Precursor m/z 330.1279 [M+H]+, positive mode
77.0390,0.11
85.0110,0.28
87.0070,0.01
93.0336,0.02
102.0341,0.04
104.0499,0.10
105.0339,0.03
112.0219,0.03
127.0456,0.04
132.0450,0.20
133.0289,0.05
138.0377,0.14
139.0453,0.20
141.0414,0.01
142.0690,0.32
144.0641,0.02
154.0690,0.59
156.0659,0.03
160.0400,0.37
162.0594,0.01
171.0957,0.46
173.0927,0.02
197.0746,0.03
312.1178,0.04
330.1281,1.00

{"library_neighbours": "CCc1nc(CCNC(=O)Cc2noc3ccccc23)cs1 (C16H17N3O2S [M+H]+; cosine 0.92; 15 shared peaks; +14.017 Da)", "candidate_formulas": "C12H14F3N7O (-1.7 ppm), C17H19N3O2S (+2.5 ppm), C11H22Cl2FN5O (+6.3 ppm), C11H24ClN3O4S (+9.2 ppm); 56 CHNOPSFCl formulas within 10 ppm", "formula": "C17H19N3O2S", "name": "2-(1,2-benzoxazol-3-yl)-N-{2-[2-(propan-2-yl)-1,3-thiazol-4-yl]ethyl}acetamide", "smiles": "CC(C)c1nc(CCNC(=O)Cc2noc3ccccc23)cs1", "instrument": "Bruker timsTOF Pro 2", "collision_energy": "20/40/60 eV combined", "ccs": "178.3"}
